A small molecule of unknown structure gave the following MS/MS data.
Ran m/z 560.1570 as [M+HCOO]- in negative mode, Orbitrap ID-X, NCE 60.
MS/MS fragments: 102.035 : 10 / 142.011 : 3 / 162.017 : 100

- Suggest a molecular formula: C27H25ClF3N3O2
- Output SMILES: Clc1ccc(CC(c2cccc(C#N)c2)C(C)NC(=O)C(C)(C)Oc2ccc(C(F)(F)F)cn2)cc1
